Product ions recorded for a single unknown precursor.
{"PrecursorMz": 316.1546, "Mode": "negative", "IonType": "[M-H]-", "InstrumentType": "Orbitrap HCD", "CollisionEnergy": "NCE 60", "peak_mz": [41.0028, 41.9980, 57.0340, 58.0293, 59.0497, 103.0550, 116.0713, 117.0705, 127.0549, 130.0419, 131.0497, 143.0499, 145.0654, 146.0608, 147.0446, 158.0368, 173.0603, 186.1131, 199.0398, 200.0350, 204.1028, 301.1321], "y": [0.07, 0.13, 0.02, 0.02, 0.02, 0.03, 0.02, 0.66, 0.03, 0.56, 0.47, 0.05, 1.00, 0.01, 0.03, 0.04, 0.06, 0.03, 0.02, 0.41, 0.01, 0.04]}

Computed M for [M-H]-: 316.1546 + 1.0073 = 317.1619
13 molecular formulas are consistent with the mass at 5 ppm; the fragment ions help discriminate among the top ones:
C12H24N5O3P +0.6 ppm, 76%
C16H25F2NOS -1.9 ppm, 86%
C11H20FN7O3 +2.2 ppm, 77%
C18H23NO4 -2.6 ppm, 93%
C11H23N7O2S -4.8 ppm, 88%
On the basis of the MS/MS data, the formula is C18H23NO4 (-2.6 ppm; 8 rings and double bonds).
Sub-formulas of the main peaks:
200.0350 C11H6NO3-, loss of C7H16O
145.0654 C10H9O-, loss of C8H13NO3
131.0497 C9H7O-, loss of C9H15NO3
130.0419 C9H6O-, loss of C9H16NO3
117.0705 C9H9-, loss of C9H13NO4
Interpreted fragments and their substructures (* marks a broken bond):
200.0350 *C(=O)C1=C(O)C(=O)N(*)C1c1ccccc1
The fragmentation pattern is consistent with CC(=O)C1=C(O)C(=O)N(CCCOC(C)C)C1c1ccccc1, formula C18H23NO4.
